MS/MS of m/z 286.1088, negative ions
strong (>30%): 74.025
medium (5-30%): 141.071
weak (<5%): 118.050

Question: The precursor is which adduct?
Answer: [M-H]-
Question: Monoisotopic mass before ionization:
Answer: 287.1158
Question: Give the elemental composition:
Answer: C16H17NO4
Question: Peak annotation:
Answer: 141.071 C11H9-; 74.025 C2H4NO2-
Question: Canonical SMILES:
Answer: CC(O)C(NC(=O)Cc1cccc2ccccc12)C(=O)O
Question: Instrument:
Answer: Bruker timsTOF Pro 2
Question: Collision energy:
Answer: 60 eV
Question: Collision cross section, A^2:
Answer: 171.2
